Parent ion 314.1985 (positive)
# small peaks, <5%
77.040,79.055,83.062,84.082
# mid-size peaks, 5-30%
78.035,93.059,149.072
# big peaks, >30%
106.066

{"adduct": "[M+H]+", "formula": "C17H23N5O", "precursor_ion": "C17H24N5O+", "fragments": "149.072 C8H9N2O+; 106.066 C7H8N+; 93.059 C6H7N+; 78.035 C5H4N+", "smiles": "Cc1cnn(C2CCN(C(=O)NCCc3ccccn3)CC2)c1", "instrument": "Bruker timsTOF Pro 2", "collision_energy": "60 eV", "ccs": "179.1"}
